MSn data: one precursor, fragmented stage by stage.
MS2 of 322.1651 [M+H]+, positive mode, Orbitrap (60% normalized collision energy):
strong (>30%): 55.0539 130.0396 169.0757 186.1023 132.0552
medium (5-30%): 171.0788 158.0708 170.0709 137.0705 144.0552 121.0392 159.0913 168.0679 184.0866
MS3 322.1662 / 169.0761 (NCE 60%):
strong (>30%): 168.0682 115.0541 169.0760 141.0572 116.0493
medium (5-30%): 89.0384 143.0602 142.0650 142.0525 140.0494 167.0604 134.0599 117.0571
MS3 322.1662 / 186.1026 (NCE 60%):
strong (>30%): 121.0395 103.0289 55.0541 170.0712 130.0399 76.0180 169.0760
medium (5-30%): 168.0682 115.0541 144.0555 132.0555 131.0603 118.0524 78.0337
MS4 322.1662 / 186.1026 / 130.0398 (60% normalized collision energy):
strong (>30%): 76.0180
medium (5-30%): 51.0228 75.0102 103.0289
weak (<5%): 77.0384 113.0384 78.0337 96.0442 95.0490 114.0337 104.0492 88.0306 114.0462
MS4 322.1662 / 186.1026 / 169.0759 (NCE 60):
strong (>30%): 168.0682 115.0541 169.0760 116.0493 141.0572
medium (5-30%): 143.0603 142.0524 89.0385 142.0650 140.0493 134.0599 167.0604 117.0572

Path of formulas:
C18H20N5O+, minus C7H11N3O gives C11H9N2+
C18H20N5O+, minus C7H8N2O gives C11H12N3+, minus C4H8 gives C7H4N3+
C18H20N5O+, minus C7H8N2O gives C11H12N3+, minus H3N gives C11H9N2+
Q: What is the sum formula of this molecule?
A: C18H19N5O
Q: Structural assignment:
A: C1CC1c1ccc(OCC2CCN(c3cnccc3C#N)C2)nn1
